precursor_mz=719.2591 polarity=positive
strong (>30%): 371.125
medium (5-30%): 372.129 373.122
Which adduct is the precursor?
[2M+Na]+
Best-fit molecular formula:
C17H21ClN4O2
MS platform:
Bruker timsTOF Pro 2
Collision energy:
20/40/60 eV combined
Collision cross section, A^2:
245.8
